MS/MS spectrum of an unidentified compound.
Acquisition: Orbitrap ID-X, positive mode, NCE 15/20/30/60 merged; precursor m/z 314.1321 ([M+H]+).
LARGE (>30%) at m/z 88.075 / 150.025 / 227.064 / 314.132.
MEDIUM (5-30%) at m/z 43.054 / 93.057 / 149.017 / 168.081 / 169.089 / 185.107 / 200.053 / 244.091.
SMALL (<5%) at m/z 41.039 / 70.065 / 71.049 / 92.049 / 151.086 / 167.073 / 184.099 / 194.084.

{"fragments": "227.064 C13H11N2S+; 150.025 C7H6N2S+; 88.075 C4H10NO+", "formula": "C17H19N3OS", "groups": "amide, aniline nitrogen, benzene ring", "smiles": "CC(C)C(=O)NC(=S)Nc1ccc(Nc2ccccc2)cc1"}
